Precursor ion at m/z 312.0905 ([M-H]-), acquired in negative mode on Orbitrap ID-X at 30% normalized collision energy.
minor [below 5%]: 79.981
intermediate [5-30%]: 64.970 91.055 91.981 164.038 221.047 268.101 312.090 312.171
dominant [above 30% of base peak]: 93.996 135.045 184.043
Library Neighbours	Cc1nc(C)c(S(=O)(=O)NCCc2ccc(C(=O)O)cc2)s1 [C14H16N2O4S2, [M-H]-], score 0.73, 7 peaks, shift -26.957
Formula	C14H19NO5S
Precursor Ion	C14H18NO5S-
Fragments	184.043 C8H10NO2S-; 135.045 C8H7O2-; 93.996 CH4NO2S-
Groups	carboxylic acid; sulfonamide; benzene ring
Smiles	O=C(O)c1ccc(CCNS(=O)(=O)CC2CCCO2)cc1
